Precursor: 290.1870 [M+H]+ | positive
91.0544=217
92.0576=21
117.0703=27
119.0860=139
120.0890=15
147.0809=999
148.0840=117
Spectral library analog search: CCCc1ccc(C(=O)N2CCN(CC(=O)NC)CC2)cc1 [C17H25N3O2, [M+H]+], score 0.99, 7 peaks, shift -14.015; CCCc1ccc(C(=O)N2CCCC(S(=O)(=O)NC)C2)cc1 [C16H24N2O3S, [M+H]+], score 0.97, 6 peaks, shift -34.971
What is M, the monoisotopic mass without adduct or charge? 289.1790
Candidate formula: C16H23N3O2
What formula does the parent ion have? C16H24N3O2+
Which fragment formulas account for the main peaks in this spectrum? 147.0809 C10H11O+, 119.0860 C9H11+, 91.0544 C7H7+
Molecular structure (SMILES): c1cc(CCC)ccc1C(=O)N1CCCN(C(N)=O)CC1
Instrument: Bruker timsTOF Pro 2
Which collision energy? 40 eV
Collision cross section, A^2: 170.1
